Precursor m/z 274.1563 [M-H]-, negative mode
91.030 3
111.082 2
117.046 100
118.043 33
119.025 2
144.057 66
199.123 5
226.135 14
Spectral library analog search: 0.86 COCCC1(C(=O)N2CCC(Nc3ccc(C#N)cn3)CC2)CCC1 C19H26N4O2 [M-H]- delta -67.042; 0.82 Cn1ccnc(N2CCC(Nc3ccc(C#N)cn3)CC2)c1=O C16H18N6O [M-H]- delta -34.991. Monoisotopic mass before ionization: 275.1634. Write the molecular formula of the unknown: C15H21N3O2. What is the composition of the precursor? C15H20N3O2-. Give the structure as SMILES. N#Cc1ccc(NC(CO)C(O)C2CCCCC2)nc1. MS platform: Bruker timsTOF Pro 2. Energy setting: 40 eV. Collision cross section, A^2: 169.2.
